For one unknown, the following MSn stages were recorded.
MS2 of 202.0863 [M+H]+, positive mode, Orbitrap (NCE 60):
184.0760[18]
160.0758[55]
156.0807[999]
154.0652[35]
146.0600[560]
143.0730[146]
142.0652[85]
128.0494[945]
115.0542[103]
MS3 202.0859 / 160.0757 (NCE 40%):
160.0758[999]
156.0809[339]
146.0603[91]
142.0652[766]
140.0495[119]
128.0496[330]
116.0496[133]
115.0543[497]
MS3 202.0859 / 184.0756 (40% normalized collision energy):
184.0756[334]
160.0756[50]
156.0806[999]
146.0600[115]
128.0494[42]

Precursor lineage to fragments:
C12H12NO2+, minus C2H2O gives C10H10NO+
C12H12NO2+, minus H2O gives C12H10NO+
{"formula": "C12H11NO2", "smiles": "O=C(O)CCc1ccc2ccccc2n1", "name": "2-quinolinepropanoic acid"}
